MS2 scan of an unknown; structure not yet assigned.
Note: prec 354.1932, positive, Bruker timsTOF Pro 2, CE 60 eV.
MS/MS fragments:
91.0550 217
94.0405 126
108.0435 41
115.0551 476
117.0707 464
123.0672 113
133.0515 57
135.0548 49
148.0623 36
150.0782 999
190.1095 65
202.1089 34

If [M+H]+ is correct, the neutral compound is 354.1932 - 1.0073 = 353.1859 Da.
Formula: C19H23N5O2, +2.1 ppm, RDBE 11 (one of 34 candidates at 10 ppm).
My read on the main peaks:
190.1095 C9H12N5+, loss of C10H12O2
150.0782 C6H8N5+, loss of C13H16O2
148.0623 C6H6N5+, loss of C13H18O2
133.0515 C6H5N4+, loss of C13H19NO2
117.0707 C9H9+, loss of C10H15N5O2
115.0551 C9H7+, loss of C10H17N5O2
91.0550 C7H7+, loss of C12H17N5O2; benzyl/tropylium
Fragment-to-structure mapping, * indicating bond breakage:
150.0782 *N(C)c1ncnc2c1ncn2*
148.0623 *N(C)c1ncnc2c1ncn2*
117.0707 *C1Cc2ccccc2C1
115.0551 *C1Cc2ccccc2C1
Assigned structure CC(O)C(CO)n1cnc2c(N(C)C3Cc4ccccc4C3)ncnc21; molecular formula C19H23N5O2.
